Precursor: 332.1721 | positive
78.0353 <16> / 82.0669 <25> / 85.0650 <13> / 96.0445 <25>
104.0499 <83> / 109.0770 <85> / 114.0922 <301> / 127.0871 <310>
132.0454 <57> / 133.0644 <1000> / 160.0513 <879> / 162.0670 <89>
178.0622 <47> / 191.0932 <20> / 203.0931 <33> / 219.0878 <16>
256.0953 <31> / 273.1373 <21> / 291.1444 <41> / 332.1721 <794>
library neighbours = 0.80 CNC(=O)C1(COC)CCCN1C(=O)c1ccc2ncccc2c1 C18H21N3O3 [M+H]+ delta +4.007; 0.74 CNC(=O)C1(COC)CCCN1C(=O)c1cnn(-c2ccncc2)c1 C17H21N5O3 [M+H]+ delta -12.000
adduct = [M+H]+
candidate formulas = C16H21N5O3 (+1.2 ppm), C10H22N9O2P (+4.3 ppm), C15H26ClN3O3 (-4.4 ppm), C14H18FN9 (-6.3 ppm), C8H26ClN9OS (-6.4 ppm); 36 CHNOPSFCl formulas within 10 ppm
formula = C16H21N5O3
rdbe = 9
smiles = CNC(=O)C1(COC)CCCN1C(=O)c1ccc2nnn(C)c2c1
instrument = Bruker timsTOF Pro 2
collision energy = 40 eV
ccs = 183.7
